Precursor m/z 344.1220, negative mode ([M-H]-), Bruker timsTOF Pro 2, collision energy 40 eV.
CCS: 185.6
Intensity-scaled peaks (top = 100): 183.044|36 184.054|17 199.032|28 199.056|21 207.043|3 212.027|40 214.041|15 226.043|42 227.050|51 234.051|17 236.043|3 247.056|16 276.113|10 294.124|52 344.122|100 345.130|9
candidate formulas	C18H17F2N3O2 (+1.1 ppm), C10H24N3O8P (-2.4 ppm), C17H22ClF2NO2 (-4.2 ppm), C20H24ClNS (-7.3 ppm), C8H21ClFN9OS (+8.8 ppm); 65 CHNOPSFCl formulas within 10 ppm
formula	C18H17F2N3O2
rdbe	11
smiles	N#Cc1cnc2ccc(OC(F)F)cc2c1NCC1CC2CCC1O2
